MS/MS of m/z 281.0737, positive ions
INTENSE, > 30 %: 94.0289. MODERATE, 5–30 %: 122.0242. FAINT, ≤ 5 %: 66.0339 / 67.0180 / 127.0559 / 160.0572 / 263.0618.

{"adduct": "[M+H]+", "formula": "C13H10F2N2O3", "fragments": "263.0618 C13H9F2N2O2+; 122.0242 C6H4NO2+; 94.0289 C5H4NO+; 66.0339 C4H4N+", "neutral_losses": "H2O (water) to 263.0618", "rdbe": "9", "smiles": "COc1cc(F)c(NC(=O)c2ncccc2O)cc1F", "instrument": "Bruker timsTOF Pro 2", "collision_energy": "40 eV", "ccs": "160.2"}
